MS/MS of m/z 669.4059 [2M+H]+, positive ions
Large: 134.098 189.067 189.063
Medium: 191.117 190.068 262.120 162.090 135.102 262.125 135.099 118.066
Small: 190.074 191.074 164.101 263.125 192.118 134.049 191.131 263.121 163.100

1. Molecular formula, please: C17H26N4O3
2. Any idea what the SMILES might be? CC(C)CNC(=O)NC(=O)CNC(C(=O)N(C)C)c1ccccc1
3. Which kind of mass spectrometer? Bruker timsTOF Pro 2
4. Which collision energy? 60 eV
